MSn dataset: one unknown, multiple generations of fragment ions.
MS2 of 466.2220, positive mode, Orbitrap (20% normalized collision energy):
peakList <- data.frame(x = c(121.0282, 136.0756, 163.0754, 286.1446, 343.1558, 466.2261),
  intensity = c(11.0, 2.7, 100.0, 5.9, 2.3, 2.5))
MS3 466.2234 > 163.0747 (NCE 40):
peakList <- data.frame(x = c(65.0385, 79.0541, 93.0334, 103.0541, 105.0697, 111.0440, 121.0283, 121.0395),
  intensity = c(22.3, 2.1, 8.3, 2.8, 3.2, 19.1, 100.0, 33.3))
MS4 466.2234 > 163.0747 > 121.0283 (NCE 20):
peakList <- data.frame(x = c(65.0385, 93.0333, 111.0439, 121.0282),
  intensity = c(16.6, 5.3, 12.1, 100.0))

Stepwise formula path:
C27H32NO6+ -(C17H21NO4)-> C10H11O2+ -(C3H6)-> C7H5O2+
{"adduct": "[M+H]+", "formula": "C27H31NO6", "smiles": "COc1ccc(OCC(O)CN(C(=O)c2ccc(OC(C)C)cc2)c2ccc(OC)cc2)cc1"}
